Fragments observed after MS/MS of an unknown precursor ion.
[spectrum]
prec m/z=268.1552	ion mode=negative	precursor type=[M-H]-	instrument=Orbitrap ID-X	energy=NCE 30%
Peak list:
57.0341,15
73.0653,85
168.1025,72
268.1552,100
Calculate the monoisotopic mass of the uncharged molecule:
269.1627
Precursor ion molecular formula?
C14H22NO4-
Formula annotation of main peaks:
168.1025 C9H14NO2-; 73.0653 C4H9O-; 57.0341 C3H5O-
The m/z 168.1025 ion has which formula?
C9H14NO2-
What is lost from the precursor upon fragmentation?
C5H8O2 (a Boc group, as isobutene + CO2) to 168.1025
Identify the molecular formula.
C14H23NO4
Degrees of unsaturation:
4
Functional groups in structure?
carboxylic acid, carbamate, piperidine
Annotation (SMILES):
O=C(O)C1(CC=C)CCN(C(=O)OC(C)(C)C)CC1
Chemical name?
1-Boc-4-allyl-4-piperidinecarboxylic Acid
